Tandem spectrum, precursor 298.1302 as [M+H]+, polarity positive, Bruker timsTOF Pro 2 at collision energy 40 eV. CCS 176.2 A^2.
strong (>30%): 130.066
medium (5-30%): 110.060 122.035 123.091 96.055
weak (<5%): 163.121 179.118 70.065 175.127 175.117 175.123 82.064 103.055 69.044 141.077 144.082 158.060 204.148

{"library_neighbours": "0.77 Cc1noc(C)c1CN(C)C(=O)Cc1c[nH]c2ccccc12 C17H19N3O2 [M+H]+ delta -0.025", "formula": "C15H15N5O2", "fragments": "130.066 C9H8N+; 122.035 C5H4N3O+; 96.055 C4H6N3+", "rdbe": "11", "smiles": "NC(=O)Cn1cc(NC(=O)Cc2c[nH]c3ccccc23)cn1"}
